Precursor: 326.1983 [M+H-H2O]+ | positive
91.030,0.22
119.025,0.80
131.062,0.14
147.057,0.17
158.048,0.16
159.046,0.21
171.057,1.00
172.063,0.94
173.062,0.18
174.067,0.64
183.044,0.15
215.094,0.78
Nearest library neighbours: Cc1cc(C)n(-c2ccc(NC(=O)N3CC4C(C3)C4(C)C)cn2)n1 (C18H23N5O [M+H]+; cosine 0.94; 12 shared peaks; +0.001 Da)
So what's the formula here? C18H25N5O2
Which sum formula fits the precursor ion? C18H24N5O+
Label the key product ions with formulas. 174.067 C9H8N3O+, 171.057 C10H7N2O+, 147.057 C8H7N2O+, 131.062 C8H7N2+, 91.030 C5H3N2+
Structure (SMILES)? CCn1ccnc1C1OCCC1C(=O)NCc1cccnc1N(C)C
MS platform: Bruker timsTOF Pro 2
Which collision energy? 60 eV
Collision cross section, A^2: 188.0
